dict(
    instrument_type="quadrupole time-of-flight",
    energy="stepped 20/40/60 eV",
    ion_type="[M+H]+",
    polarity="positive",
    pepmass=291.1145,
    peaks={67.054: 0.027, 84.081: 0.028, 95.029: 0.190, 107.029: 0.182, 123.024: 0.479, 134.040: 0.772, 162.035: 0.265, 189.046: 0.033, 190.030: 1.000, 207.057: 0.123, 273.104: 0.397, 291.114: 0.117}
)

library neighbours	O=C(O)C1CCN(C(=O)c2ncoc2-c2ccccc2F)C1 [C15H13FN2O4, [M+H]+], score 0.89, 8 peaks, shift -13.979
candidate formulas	C15H15FN2O3 (+1.9 ppm), C9H17F3N2O5 (-6.0 ppm), C23H14 (-8.0 ppm), C8H20F2N4OS2 (+8.8 ppm); 40 CHNOPSFCl formulas within 10 ppm
formula	C15H15FN2O3
smiles	O=C(NC1CCCC1O)c1ncoc1-c1ccc(F)cc1
name	5-(4-fluorophenyl)-N-(2-hydroxycyclopentyl)-1,3-oxazole-4-carboxamide
